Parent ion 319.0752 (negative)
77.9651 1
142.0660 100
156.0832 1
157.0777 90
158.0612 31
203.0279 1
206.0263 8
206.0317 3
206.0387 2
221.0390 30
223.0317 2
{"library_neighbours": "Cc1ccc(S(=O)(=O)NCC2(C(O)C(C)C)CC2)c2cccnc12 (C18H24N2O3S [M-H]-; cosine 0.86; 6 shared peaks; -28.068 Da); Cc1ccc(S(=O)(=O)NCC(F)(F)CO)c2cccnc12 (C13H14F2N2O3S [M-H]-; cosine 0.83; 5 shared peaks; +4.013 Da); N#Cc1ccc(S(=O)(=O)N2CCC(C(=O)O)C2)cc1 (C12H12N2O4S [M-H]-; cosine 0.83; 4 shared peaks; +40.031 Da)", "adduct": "[M-H]-", "formula": "C15H16N2O4S", "smiles": "Cc1ccc2cccc(S(=O)(=O)NC3CC(C(=O)O)C3)c2n1", "name": "3-(2-methylquinoline-8-sulfonamido)cyclobutane-1-carboxylic acid", "instrument": "Bruker timsTOF Pro 2", "collision_energy": "40 eV", "ccs": "168.8"}
